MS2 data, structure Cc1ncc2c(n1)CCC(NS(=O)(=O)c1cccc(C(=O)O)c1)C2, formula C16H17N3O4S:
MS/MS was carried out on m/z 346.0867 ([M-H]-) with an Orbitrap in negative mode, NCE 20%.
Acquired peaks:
93.0453: 78 C5H5N2-,
156.0118: 999 C6H6NO2S-,
200.0018: 66 C7H6NO4S-,
210.0334: 158 C8H8N3O2S-,
302.0962: 335 C15H16N3O2S-,
346.0861: 433 C16H16N3O4S-
